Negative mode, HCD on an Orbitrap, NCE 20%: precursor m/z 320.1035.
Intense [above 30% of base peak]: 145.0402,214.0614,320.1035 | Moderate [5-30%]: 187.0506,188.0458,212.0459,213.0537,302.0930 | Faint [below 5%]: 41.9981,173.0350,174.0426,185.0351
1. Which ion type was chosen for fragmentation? [M-H]-
2. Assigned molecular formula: C18H15N3O3
3. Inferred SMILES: c1ccc2c(C(=O)NC3COc4ccccc4C3)n[nH]c(=O)c2c1
